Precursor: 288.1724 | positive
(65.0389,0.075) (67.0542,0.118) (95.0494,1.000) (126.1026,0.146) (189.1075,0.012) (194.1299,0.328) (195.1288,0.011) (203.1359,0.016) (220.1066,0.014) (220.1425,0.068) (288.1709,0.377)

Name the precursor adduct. [M+H-H2O]+. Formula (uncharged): C16H23N3O3. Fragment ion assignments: 194.1299 C10H16N3O+, 126.1026 C6H12N3+, 95.0494 C6H7O+. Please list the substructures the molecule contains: amide; alcohol; piperidine. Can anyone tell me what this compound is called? 1-[3-(5-cyclopropyl-1,2,4-oxadiazol-3-yl)piperidine-1-carbonyl]cyclopentan-1-ol. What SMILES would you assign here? c1(C2CCCN(C(=O)C3(O)CCCC3)C2)noc(C2CC2)n1. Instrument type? Bruker timsTOF Pro 2. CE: stepped 20/40/60 eV. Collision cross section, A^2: 166.6.
